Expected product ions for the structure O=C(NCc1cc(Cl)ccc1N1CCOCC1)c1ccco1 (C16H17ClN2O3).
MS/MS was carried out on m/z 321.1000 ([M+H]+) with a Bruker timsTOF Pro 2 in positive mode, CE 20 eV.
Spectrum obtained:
> 30 %:
198.068 [C10H13ClNO+] / 210.069 [C11H13ClNO+] / 321.101 [C16H18ClN2O3+]
5–30 %:
95.013 [C5H3O2+] / 124.040 [C6H6NO2+]
